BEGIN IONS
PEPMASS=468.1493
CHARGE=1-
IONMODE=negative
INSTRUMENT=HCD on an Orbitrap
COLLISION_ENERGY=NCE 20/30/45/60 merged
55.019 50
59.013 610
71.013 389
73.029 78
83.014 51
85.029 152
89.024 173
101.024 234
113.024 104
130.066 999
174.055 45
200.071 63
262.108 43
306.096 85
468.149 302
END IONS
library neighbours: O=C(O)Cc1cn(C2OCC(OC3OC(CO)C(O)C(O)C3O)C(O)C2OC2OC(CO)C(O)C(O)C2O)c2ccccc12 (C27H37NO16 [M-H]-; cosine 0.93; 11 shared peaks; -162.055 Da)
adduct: [M-H]-
neutral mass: 469.1584
candidate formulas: C15H25F2N7O6S (+2.3 ppm), C18H31Cl2FN5O2P (-2.3 ppm), C18H36Cl2F2NO2PS (+3.5 ppm), C21H27NO11 (-3.9 ppm), C15H32Cl2F2N5O3P (-4.7 ppm); 141 CHNOPSFCl formulas within 5 ppm
formula: C21H27NO11
fragments: 130.066 C9H8N-; 101.024 C4H5O3-; 89.024 C3H5O3-; 71.013 C3H3O2-; 59.013 C2H3O2-
diagnostic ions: 113.024 = hexuronic-acid or hexose ring fragment, 59.013 = acetate or sugar cross-ring ion
smiles: C(O)C1OC(OC2C(O)C(O)COC2n2cc(CC(=O)O)c3ccccc32)C(O)C(O)C1O
